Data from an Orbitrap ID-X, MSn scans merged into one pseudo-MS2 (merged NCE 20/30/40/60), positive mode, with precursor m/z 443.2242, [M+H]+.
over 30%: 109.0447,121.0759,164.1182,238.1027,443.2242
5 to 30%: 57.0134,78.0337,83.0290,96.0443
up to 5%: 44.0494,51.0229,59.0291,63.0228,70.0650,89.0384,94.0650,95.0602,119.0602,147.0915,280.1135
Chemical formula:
C27H27FN4O
Name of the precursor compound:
3-{1-[(2-FLUOROPHENYL)METHYL]-1H-INDOL-3-YL}-1-[4-(PYRIDIN-2-YL)PIPERAZIN-1-YL]PROPAN-1-ONE
Predicted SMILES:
O=C(CCc1cn(Cc2ccccc2F)c2ccccc12)N1CCN(c2ccccn2)CC1
